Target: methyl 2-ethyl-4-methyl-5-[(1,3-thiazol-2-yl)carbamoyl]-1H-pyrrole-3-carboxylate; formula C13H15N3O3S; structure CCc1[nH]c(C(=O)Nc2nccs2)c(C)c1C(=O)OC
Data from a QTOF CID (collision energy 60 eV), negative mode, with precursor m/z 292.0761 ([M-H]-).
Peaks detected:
mzs <- c(99.0020, 65.0139, 67.0293, 106.0651, 131.0616, 151.0654, 166.0864, 191.0839)
intensities <- c(100, 11, 11, 8, 7, 4, 4, 3)
annotation <- c("C3H3N2S-", NA, NA, "C7H8N-", "C8H7N2-", "C8H9NO2-", "C9H12NO2-", "C10H11N2O2-")
CCS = 167.8
